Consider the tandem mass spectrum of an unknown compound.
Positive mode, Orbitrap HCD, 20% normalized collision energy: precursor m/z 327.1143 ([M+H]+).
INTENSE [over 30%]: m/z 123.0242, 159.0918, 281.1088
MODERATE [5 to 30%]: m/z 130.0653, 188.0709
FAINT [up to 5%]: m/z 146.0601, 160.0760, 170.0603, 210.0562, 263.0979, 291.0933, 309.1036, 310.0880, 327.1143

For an [M+H]+ ion, the uncharged species has mass 327.1143 - 1.0073 = 326.1070 Da.
Mass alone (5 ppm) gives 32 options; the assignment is C18H15FN2O3, error +1.1 ppm, RDBE 12.
Here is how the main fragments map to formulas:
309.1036 C18H14FN2O2+, loss of water (H2O)
281.1088 C17H14FN2O+, loss of formic acid (or H2O + CO) (CH2O2)
188.0709 C11H10NO2+, loss of C7H6FNO
159.0918 C10H11N2+, loss of C8H5FO3; tryptophan immonium
130.0653 C9H8N+, loss of C9H8FNO3; indolylmethyl (quinolinium)
123.0242 C7H4FO+, loss of C11H12N2O2
Answer: C18H15FN2O3, O=C(NC(Cc1c[nH]c2ccccc12)C(=O)O)c1ccc(F)cc1
Which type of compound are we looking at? Benzoic acids and derivatives
